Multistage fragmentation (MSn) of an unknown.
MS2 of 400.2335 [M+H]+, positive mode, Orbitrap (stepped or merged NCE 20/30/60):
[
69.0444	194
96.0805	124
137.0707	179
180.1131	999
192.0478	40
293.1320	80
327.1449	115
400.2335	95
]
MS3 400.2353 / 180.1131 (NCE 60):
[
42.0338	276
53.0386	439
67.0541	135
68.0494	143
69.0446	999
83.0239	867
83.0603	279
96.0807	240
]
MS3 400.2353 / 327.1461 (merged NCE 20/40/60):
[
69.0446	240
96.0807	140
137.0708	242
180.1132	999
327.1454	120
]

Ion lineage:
C21H30N5O3+, minus C12H16N2O2 gives C9H14N3O+
C21H30N5O3+, minus C4H11N gives C17H19N4O3+
- What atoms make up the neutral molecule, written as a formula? C21H29N5O3
- Compound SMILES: N1(CC(=O)Nc2ccccc2C(=O)NCC(C)C)CCC(c2nc(C)no2)CC1
